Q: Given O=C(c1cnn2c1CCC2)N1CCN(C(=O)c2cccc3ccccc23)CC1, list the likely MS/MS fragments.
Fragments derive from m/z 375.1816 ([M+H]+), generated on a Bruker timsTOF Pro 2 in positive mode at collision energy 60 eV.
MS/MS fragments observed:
77.0395=2; 80.0502=8; 107.0609=3; 127.0547=100; 135.0557=64; 155.0511=22
Ion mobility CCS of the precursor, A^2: 195.8
